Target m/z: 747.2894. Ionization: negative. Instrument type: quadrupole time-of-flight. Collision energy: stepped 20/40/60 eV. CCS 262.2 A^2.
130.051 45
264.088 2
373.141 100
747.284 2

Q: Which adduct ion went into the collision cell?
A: [2M-H]-
Q: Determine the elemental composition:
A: C19H22N2O6
Q: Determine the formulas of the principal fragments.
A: 373.141 C19H21N2O6-; 130.051 C5H8NO3-
Q: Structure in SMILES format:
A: Cc1noc(C)c1COc1ccc(CC(=O)N2CCOC(C(=O)O)C2)cc1
